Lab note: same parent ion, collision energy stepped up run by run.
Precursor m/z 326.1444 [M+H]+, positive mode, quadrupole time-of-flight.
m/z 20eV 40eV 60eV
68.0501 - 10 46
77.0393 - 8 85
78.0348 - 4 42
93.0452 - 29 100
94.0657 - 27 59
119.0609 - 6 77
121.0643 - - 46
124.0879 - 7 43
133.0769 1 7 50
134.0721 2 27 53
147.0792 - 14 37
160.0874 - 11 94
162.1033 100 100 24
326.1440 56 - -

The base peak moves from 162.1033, C9H12N3+, at the lowest energy to 93.0452, C5H5N2+, at the highest.
Major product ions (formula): 162.1033 C9H12N3+; 160.0874 C9H10N3+; 147.0792 C8H9N3+; 134.0721 C7H8N3+; 133.0769 C8H9N2+; 124.0879 C6H10N3+; 121.0643 C6H7N3+; 119.0609 C7H7N2+
Which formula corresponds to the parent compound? C17H19N5S
Output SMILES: Cc1ccc2[nH]c(SCc3nnc(C4CC4)n3C3CC3)nc2c1
Which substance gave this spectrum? 2-{[(4,5-dicyclopropyl-4H-1,2,4-triazol-3-yl)methyl]sulfanyl}-5-methyl-1H-1,3-benzodiazole
